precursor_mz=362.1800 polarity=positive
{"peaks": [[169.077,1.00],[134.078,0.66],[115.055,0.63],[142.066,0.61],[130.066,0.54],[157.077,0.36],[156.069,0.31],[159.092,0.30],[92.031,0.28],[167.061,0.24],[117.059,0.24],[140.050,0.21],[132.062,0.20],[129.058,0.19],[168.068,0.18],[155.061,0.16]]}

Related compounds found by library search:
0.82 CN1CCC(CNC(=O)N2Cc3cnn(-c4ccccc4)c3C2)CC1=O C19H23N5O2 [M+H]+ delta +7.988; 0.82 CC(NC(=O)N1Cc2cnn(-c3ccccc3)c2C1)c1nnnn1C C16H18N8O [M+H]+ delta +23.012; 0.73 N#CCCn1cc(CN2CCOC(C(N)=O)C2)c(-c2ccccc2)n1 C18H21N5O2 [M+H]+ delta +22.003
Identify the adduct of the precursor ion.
[M+H]+
Mass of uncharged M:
361.1714
Identify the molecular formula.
C18H21F2N5O
Give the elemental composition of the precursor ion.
C18H22F2N5O+
Structure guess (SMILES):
O=C(NC1CCN(CC(F)F)C1)N1Cc2cnn(-c3ccccc3)c2C1
Annotated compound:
N-[1-(2,2-difluoroethyl)pyrrolidin-3-yl]-1-phenyl-1H,4H,5H,6H-pyrrolo[3,4-c]pyrazole-5-carboxamide
MS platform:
Bruker timsTOF Pro 2
Energy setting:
60 eV
CCS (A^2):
190.4
